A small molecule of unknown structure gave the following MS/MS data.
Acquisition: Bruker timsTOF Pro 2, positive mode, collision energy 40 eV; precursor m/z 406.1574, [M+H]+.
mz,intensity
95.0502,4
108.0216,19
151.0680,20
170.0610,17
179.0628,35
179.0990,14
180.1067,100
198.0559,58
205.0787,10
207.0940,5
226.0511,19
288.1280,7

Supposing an [M+H]+ ion, M works out to 406.1574 - 1.0073 = 405.1501 Da.
Elemental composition C23H20FN3O3 (+3.1 ppm, RDBE 15), picked from 136 formulas within 10 ppm.
Fragment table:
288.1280 C16H17FN2O2+, loss of C7H4NO
226.0511 C13H8NO3+, loss of C10H13FN2
207.0940 C11H12FN2O+, loss of C12H9NO2
205.0787 C11H10FN2O+, loss of C12H11NO2
180.1067 C10H13FN2+, loss of C13H8NO3
179.0990 C10H12FN2+, loss of C13H9NO3
179.0628 C9H8FN2O+, loss of C14H13NO2
151.0680 C8H8FN2+, loss of C15H13NO3
Conclusion: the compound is CN1CCCN(C(=O)c2ccc(COc3ccccc3C#N)o2)c2cc(F)ccc21, formula C23H20FN3O3.
